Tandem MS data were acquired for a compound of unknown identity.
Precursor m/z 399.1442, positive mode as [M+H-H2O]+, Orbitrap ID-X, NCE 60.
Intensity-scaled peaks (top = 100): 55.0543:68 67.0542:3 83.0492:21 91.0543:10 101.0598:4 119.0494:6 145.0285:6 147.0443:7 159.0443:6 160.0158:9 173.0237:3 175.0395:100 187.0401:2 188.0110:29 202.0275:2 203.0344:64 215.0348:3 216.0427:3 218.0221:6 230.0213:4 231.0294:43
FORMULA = C22H24O8
SMILES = CC=C(C)C(=O)OC(COc1c2occc2c(OC)c2ccc(=O)oc12)C(C)(C)O
